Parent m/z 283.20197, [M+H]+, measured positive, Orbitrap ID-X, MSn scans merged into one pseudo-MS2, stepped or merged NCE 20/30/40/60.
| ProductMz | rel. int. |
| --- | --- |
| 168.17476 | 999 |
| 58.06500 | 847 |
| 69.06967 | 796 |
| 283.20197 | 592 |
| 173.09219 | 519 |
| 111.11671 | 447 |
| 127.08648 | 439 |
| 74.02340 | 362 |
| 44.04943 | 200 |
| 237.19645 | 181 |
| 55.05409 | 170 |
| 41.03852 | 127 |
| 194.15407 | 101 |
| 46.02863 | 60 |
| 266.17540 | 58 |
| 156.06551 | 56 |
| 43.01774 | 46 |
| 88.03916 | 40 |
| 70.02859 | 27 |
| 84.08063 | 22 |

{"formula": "C15H26N2O3", "smiles": "C1CC1N(C(=O)CC(N)C(=O)O)C1CCC(CC)CC1"}
